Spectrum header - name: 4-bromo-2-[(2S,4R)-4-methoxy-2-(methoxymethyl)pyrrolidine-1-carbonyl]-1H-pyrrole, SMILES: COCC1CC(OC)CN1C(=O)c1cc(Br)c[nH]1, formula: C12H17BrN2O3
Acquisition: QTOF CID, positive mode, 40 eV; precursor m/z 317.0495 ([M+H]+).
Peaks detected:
[67.042, 2]
[71.049, 12]
[74.060, 4]
[80.049, 12]
[82.065, 78]
[114.091, 100]
[143.946, 5]
[146.118, 88]
[171.939, 22]
[175.087, 4]
[285.024, 3]
CCS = 161.7
